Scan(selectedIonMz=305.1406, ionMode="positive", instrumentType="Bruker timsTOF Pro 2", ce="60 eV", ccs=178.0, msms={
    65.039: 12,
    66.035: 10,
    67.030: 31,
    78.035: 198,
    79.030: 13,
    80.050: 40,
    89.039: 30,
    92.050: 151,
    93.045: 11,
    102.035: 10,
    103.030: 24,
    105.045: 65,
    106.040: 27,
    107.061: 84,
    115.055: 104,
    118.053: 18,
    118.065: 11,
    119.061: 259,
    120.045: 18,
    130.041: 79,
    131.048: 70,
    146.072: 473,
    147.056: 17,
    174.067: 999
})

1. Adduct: [M+H]+
2. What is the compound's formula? C18H16N4O
3. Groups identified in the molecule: amide; benzene ring; pyrazole; pyrimidine; alkyne
4. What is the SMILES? c1(CNC(=O)c2cnn3c(C)cc(C)nc23)cccc(C#C)c1
